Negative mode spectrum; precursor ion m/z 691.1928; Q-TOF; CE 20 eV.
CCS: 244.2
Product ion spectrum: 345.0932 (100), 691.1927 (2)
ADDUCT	[2M-H]-
NEUTRAL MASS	346.0999
FORMULA	C14H19FN2O5S
